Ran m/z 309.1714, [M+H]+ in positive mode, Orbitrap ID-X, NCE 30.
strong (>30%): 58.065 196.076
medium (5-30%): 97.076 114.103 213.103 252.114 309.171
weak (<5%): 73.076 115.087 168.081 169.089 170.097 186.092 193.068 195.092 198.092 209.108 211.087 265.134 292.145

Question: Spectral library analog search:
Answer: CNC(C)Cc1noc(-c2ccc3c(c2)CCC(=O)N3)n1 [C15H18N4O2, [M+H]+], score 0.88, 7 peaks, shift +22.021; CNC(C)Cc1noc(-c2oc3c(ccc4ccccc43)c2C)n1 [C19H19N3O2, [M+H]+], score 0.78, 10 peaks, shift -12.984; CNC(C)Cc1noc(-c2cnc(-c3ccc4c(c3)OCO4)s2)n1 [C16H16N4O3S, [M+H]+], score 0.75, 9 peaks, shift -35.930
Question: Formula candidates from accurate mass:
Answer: C18H20N4O (+1.3 ppm), C15H21FN4O2 (-2.4 ppm), C8H18F2N10O (+2.6 ppm), C16H25N2O2P (-4.0 ppm); 12 CHNOPSFCl formulas within 5 ppm
Question: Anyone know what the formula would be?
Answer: C18H20N4O
Question: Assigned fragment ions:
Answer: 252.114 C15H14N3O+, 170.097 C12H12N+, 168.081 C12H10N+, 114.103 C5H12N3+, 58.065 C3H8N+
Question: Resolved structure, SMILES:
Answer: CNC(C)Cc1noc(-c2ccc(-c3ccccc3)nc2C)n1
Question: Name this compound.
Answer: methyl({1-[5-(2-methyl-6-phenylpyridin-3-yl)-1,2,4-oxadiazol-3-yl]propan-2-yl})amine
